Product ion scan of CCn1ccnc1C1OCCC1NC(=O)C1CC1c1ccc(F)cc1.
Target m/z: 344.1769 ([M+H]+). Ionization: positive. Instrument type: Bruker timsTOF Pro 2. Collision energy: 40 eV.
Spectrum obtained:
# major [over 30%]
135.0607 145.0451 152.1185 163.0556 164.1184 165.1025 182.1291
# moderate [5 to 30%]
137.1077
